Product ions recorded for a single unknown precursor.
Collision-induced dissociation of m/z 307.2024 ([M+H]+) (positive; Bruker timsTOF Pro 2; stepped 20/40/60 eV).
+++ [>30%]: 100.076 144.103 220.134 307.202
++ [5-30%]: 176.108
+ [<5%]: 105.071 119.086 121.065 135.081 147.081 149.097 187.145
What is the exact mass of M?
306.1943
Which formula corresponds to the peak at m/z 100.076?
C5H10NO+
Mass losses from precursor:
C4H9NO (morpholine) to 220.134
Which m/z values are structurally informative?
100.076 = methylene-morpholinium
Top-ranked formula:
C17H26N2O3
Key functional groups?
alcohol, tertiary amine, benzene ring, morpholine
2D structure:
Cc1ccc2c(c1)CN(CC(O)CN1CCOCC1)CCO2
